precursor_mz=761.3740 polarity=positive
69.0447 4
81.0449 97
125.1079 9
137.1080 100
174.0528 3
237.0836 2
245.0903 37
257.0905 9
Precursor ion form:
[2M+H]+
Candidate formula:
C19H23F3N4O
Present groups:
lactam, secondary amine, benzene ring, pyrazole, trifluoromethyl
Molecular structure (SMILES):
CC(C)(C)n1cc(CNC2CCN(c3ccccc3C(F)(F)F)C2=O)cn1
MS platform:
Bruker timsTOF Pro 2
Energy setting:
60 eV
CCS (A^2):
266.3
